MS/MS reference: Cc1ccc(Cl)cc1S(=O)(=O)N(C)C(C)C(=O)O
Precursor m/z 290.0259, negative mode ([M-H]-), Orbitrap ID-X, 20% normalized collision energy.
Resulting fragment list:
64.9697 2 [HO2S-] | 125.0158 6 [C7H6Cl-] | 188.9776 100 [C7H6ClO2S-] | 218.0041 30 [C8H9ClNO2S-] | 290.0254 15 [C11H13ClNO4S-]
